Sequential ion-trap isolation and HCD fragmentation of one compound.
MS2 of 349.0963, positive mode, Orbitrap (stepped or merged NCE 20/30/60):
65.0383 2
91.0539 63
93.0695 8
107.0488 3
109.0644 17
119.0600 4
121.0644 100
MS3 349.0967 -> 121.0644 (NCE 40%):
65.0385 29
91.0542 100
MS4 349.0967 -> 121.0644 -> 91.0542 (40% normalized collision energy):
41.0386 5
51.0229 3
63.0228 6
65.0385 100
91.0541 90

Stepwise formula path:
C15H17N4O4S+ -(C7H8N4O3S)-> C8H9O+ -(CH2O)-> C7H7+
Adduct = [M+H]+
Formula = C15H16N4O4S
Smiles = COc1ccccc1Cn1cnc2c(c(S(C)(=O)=O)nn2C)c1=O
Name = 3-methanesulfonyl-5-[(2-methoxyphenyl)methyl]-1-methyl-1H,4H,5H-pyrazolo[3,4-d]pyrimidin-4-one
